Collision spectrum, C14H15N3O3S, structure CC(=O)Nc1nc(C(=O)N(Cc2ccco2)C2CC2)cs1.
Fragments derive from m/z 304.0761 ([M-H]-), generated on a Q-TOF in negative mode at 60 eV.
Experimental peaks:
big peaks: 83.025, 70.984, 125.989 [C4H2N2OS-] | mid-size peaks: 99.002 [C3H3N2S-], 97.995 [C3H2N2S-], 81.975 [C3NS-], 153.011 [C6H5N2OS-], 126.997 [C4H3N2OS-] | small peaks: 118.030 [C7H4NO-], 97.998, 151.994 [C5H2N3OS-], 140.004 [C5H4N2OS-], 97.992, 140.007, 120.021
Ion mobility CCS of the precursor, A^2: 172.7
